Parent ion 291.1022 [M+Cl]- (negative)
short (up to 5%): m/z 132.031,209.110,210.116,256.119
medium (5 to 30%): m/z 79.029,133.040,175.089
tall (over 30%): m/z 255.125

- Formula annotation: C14H16N4O
- Fragmentation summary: 255.125 C14H15N4O-; 133.040 C7H5N2O-; 79.029 C4H3N2-
- Predicted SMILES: CCCNc1ccccc1NC(=O)c1ccnnc1
- Instrument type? Bruker timsTOF Pro 2
- Energy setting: 20/40/60 eV combined
- CCS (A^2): 179.8
